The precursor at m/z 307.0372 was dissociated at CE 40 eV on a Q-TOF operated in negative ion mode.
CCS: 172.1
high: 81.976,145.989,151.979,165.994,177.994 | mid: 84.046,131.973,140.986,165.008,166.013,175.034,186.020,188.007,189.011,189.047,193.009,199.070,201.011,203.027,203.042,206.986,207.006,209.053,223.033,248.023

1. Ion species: [M-H]-
2. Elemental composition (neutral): C11H11F3N2O3S
3. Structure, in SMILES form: CN(Cc1nc(C(F)(F)F)cs1)C(=O)C1CC1C(=O)O
